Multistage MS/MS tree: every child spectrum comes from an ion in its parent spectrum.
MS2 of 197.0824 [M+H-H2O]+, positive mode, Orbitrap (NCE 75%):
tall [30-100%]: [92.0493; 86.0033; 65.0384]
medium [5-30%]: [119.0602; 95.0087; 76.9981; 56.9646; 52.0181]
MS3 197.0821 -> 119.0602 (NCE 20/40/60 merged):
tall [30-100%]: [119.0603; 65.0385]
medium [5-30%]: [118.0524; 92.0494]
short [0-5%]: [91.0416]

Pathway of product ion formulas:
C11H9N4+ -(C4H2N2)-> C7H7N2+
- Best-fit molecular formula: C11H10N4O
- Identify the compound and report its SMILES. c1(C(=O)Nc2ccccc2N)cnccn1
- Name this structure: BG45
